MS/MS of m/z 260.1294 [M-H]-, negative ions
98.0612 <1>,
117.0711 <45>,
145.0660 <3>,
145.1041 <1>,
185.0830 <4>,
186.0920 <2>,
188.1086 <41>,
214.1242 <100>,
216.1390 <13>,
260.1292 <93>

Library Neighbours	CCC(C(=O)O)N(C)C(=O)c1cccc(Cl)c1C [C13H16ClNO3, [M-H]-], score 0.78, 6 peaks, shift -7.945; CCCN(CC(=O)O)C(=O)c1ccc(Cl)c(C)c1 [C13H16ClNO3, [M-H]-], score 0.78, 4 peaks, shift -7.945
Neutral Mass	261.1365
Formula	C15H19NO3
Precursor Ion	C15H18NO3-
Neutral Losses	CO2 (carbon dioxide) to 216.1390, CH2O2 (formic acid (or H2O + CO)) to 214.1242
Groups	carboxylic acid; amide; benzene ring
Smiles	C(C)N(C(=O)c1ccc2c(c1)CCC2)C(C)C(=O)O
Instrument	Bruker timsTOF Pro 2
Collision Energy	20 eV
Ccs	169.4
